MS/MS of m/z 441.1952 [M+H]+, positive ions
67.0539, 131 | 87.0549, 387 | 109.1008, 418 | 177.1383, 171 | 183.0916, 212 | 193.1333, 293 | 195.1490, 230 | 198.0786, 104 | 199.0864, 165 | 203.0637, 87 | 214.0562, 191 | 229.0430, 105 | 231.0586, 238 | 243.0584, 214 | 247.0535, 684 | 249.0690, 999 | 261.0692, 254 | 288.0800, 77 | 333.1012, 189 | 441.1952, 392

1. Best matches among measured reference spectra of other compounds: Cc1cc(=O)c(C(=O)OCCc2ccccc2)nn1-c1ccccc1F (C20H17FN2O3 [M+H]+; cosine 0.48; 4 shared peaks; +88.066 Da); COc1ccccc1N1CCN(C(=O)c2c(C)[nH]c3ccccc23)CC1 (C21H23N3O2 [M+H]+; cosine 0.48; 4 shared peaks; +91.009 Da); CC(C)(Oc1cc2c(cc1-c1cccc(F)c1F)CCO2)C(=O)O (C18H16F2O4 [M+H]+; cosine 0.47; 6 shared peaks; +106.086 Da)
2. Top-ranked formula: C23H28N4O3S
3. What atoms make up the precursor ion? C23H29N4O3S+
4. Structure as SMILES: Cc1ccc(N2CN(CC(=O)NCCC3=CCCCC3)S(=O)(=O)c3cccnc32)cc1
5. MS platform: Orbitrap ID-X
6. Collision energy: 30% (normalized)
